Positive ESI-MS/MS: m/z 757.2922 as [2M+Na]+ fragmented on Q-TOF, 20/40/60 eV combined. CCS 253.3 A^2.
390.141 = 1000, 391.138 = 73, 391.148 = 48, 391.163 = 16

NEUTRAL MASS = 367.1508
FORMULA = C18H20F3N3O2
